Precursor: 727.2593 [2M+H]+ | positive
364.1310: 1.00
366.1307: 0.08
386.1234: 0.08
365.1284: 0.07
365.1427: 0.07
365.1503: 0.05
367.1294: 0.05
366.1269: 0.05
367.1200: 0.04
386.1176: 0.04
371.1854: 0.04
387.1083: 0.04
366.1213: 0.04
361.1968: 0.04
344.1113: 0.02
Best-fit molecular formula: C17H21N3O4S. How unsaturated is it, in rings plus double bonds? 9. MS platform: Bruker timsTOF Pro 2. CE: 20 eV. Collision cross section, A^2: 262.9.
